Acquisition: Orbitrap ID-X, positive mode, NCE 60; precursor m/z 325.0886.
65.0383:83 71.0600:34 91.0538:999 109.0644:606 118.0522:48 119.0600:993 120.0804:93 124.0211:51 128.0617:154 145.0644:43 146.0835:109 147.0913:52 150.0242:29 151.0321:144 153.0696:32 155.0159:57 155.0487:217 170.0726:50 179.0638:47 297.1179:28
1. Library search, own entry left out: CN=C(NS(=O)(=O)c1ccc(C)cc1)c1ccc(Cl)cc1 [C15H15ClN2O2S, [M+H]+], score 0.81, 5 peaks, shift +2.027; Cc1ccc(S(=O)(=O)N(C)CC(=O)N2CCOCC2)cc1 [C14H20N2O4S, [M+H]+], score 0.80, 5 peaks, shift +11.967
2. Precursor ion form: [M+H]+
3. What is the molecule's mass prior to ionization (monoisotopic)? 324.0820
4. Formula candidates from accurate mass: C19H16O3S (-2.1 ppm), C10H18FN4O3PS (-2.5 ppm), C12H16N6OS2 (-4.3 ppm); 39 CHNOPSFCl formulas within 5 ppm
5. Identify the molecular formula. C19H16O3S
6. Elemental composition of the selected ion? C19H17O3S+
7. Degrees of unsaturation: 12
8. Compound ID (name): 1-(2-Naphthyl)-2-tosylethanone
9. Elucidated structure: Cc1ccc(S(=O)(=O)CC(=O)c2ccc3ccccc3c2)cc1
